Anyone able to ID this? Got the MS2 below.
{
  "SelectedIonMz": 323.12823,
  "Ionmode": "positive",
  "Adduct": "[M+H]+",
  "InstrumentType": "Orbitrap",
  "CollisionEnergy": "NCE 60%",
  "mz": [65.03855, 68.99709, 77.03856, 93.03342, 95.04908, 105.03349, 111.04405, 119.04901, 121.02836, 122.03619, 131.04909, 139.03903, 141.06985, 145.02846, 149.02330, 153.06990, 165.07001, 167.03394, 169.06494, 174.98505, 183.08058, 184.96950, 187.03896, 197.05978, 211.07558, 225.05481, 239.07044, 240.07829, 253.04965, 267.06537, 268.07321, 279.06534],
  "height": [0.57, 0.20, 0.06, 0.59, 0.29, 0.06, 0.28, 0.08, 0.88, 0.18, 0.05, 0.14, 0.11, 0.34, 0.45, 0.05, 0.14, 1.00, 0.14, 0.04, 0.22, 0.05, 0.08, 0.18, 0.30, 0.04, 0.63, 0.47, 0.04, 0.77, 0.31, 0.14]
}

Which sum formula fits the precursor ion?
C20H19O4+
The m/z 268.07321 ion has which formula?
C16H12O4+
Loss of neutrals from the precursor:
C4H8 (butene) to 267.06537
Molecular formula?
C20H18O4
Which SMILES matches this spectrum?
CC(C)=CCc1cc2c(=O)cc(-c3ccc(O)cc3)oc2cc1O
Q: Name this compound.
Licoflavone A
